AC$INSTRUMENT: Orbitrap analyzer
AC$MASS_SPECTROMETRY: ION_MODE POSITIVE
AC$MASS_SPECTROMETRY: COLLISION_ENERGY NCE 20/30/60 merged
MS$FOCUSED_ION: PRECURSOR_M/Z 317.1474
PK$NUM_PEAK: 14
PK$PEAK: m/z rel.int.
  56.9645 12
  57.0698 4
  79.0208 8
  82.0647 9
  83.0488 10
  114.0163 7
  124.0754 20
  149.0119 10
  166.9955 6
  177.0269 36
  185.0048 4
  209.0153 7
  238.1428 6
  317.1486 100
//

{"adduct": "[M+Na]+", "formula": "C15H22N2O4", "smiles": "CCOCC(=O)N1CC(OC)CC1COc1cccnc1"}
